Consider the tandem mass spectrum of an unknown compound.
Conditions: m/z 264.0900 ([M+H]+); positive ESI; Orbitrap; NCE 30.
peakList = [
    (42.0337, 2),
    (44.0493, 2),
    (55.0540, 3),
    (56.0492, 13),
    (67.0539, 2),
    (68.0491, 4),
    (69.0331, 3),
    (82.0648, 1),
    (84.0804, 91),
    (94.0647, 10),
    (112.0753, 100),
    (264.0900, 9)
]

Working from [M+H]+: M = 264.0900 - 1.0073 = 263.0827 Da.
Elemental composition C13H14ClN3O (+0.7 ppm, RDBE 8), picked from 10 formulas within 5 ppm.
Annotated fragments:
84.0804 C5H10N+, loss of C8H5ClN2O; tetrahydropyridinium (piperidine type)
68.0491 C4H6N+, loss of C9H9ClN2O
56.0492 C3H6N+, loss of C10H9ClN2O
55.0540 C4H7+, loss of C9H8ClN3O
Portions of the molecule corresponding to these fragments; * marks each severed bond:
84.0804 *C1CCNCC1
68.0491 *CCNCC*
So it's n1oc(C2CCNCC2)nc1-c1ccc(Cl)cc1, which fits C13H14ClN3O.
